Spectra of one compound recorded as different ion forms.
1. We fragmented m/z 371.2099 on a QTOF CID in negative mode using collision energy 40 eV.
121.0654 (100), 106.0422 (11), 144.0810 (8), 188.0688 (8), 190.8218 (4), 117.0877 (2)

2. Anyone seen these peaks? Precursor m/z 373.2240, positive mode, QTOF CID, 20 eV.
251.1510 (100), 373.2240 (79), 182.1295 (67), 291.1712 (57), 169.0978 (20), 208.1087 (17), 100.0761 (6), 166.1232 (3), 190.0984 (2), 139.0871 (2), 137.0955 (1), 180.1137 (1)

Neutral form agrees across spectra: 372.2172 from 371.2099 as [M-H]-; 372.2167 from 373.2240 as [M+H]+.
{"formula": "C20H28N4O3", "fragments": "from the [M+H]+ precursor, 291.1712 C16H23N2O3+, 251.1510 C12H19N4O2+, 208.1087 C10H14N3O2+, 182.1295 C9H16N3O+, 169.0978 C8H13N2O2+", "smiles": "Cc1cc(C)cc(OCCNC(=O)N2CCOC(C)(c3cnn(C)c3)C2)c1", "name": "N-[2-(3,5-dimethylphenoxy)ethyl]-2-methyl-2-(1-methyl-1H-pyrazol-4-yl)morpholine-4-carboxamide"}
